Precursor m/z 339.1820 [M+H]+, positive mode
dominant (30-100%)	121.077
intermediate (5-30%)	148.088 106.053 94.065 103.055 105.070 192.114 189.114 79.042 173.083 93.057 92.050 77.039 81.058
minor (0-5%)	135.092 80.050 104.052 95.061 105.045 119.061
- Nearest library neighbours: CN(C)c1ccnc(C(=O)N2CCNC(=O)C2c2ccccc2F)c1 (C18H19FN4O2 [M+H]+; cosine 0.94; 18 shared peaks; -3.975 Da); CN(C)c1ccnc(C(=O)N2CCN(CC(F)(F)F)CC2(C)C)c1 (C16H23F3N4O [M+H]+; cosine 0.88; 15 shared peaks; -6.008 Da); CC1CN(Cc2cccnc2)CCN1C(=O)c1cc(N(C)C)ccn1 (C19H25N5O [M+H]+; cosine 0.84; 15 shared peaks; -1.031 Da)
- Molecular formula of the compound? C19H22N4O2
- Calculated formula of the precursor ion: C19H23N4O2+
- Which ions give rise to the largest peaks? 192.114 C10H14N3O+; 189.114 C10H13N4+; 148.088 C8H10N3+; 121.077 C7H9N2+; 106.053 C6H6N2+; 105.070 C8H9+; 103.055 C8H7+; 79.042 C5H5N+
- Which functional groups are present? amide; lactam; benzene ring; pyridine; piperazine
- Predicted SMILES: Cc1ccccc1C1C(=O)NCCN1C(=O)c1cc(N(C)C)ccn1
- MS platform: Bruker timsTOF Pro 2
- Collision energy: 60 eV
- Collision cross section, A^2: 178.2
